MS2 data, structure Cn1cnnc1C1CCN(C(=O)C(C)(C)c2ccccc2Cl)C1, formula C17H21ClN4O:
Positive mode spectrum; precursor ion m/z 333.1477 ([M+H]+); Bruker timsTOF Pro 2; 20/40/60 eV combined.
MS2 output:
84.0568 <3> [C3H6N3+]
89.0398 <3>
110.0721 <3> [C5H8N3+]
124.0879 <21> [C6H10N3+]
125.0161 <100> [C7H6Cl+]
153.0473 <40> [C9H10Cl+]
153.1142 <41> [C7H13N4+]
333.1480 <64> [C17H22ClN4O+]
CCS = 171.9
